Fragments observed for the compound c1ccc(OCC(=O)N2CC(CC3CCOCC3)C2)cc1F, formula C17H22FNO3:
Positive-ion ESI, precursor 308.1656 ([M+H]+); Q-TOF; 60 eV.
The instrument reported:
67.055[28] 74.015[97] 75.021[101] 75.024[61] 77.039[237] 79.054[114] 81.070[57] 82.067[32] 84.044[51] 91.054[126] 95.029[1000] 97.046[164] 98.058[29] 122.040[25] 125.040[91] 140.106[41] 141.114[29]
Ion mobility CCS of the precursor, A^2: 183.3
